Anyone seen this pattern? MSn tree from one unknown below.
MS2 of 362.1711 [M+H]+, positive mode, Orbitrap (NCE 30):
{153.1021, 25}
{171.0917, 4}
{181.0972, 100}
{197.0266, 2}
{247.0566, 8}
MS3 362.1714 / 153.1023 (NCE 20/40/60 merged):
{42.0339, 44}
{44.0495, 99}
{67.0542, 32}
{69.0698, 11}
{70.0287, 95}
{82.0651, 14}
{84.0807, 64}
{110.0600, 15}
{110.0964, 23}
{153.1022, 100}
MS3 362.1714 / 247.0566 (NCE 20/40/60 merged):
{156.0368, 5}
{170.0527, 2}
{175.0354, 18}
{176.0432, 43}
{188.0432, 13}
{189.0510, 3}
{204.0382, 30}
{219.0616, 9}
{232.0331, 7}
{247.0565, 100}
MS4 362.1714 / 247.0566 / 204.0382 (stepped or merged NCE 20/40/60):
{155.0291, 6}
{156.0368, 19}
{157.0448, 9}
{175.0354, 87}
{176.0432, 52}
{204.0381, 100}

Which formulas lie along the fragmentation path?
C18H24N3O5+, minus C10H11NO4 gives C8H13N2O+
1. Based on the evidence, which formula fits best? C18H23N3O5
2. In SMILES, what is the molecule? c1(OC)ccc(NC(=O)C(C)N2C(=O)NC3(CCCC3)C2=O)cc1OC
